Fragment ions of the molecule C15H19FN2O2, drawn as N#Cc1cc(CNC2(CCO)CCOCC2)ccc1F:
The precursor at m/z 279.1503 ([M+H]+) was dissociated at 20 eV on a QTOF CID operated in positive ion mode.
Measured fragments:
mz,intensity,formula
81.0713,33,C6H9+
91.0553,9,
93.0710,55,
99.0815,27,C6H11O+
111.0813,11,C7H11O+
134.0409,69,C8H5FN+
151.0675,100,C8H8FN2+
279.1513,21,C15H20FN2O2+
Ion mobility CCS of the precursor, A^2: 167.9
